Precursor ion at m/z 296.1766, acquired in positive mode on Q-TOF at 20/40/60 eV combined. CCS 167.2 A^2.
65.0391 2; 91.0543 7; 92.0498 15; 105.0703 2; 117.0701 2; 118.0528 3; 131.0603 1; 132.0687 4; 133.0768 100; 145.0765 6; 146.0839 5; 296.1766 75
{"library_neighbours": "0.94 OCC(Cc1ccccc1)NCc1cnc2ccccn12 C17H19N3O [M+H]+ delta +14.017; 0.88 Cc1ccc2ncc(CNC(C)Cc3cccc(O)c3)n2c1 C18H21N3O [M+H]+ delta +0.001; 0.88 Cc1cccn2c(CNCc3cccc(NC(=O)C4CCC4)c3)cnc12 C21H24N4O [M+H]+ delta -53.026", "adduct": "[M+H]+", "neutral_mass": "295.1685", "candidate_formulas": "C18H21N3O (+2.9 ppm), C8H19F2N9O (+4.3 ppm), C12H23F2N3O3 (-4.8 ppm), C14H27ClFNO2 (-7.2 ppm); 14 CHNOPSFCl formulas within 10 ppm", "formula": "C18H21N3O", "precursor_ion": "C18H22N3O+", "smiles": "Cc1cccn2c(CNC(CO)Cc3ccccc3)cnc12"}
